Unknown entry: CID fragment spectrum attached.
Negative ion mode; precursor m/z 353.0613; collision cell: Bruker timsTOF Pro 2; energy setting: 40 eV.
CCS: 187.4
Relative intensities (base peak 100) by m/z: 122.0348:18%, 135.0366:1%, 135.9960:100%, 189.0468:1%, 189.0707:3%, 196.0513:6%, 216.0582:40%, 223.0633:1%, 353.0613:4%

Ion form [M-H]-; neutral M computed as 353.0613 + 1.0073 = 354.0686.
formula_candidates=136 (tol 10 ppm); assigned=C18H12ClFN4O; error=+0.6 ppm; rdbe=14
Main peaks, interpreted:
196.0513 C11H6N3O-, loss of C7H5ClFN
135.9960 C7H3ClN-, loss of C11H8FN3O
122.0348 C5H4N3O-, loss of C13H7ClFN
Substructure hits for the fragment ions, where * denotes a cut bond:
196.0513 *C(=O)Nc1cc(C)n(-c2cccc(*)c2)n1
135.9960 *c1ccc(C#N)c(Cl)c1
122.0348 *C(=O)Nc1cc(C)n(*)n1
Assigned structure Cc1cc(NC(=O)c2ccc(C#N)c(Cl)c2)nn1-c1cccc(F)c1; molecular formula C18H12ClFN4O.
